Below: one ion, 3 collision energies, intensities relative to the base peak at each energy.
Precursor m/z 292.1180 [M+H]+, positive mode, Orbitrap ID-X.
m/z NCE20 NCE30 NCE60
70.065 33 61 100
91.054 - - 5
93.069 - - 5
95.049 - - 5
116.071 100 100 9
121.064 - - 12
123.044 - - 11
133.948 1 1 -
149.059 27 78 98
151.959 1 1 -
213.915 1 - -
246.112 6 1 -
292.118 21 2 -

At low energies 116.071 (C5H10NO2+) dominates the spectrum; 70.065 (C4H8N+) does so at high energies.
Major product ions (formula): 149.059 C9H9O2+, 123.044 C7H7O2+, 121.064 C8H9O+, 116.071 C5H10NO2+, 70.065 C4H8N+. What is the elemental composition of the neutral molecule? C15H17NO5. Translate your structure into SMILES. O=C(O)C1CCCN1C(=O)Cc1ccc2c(c1)OCCO2.
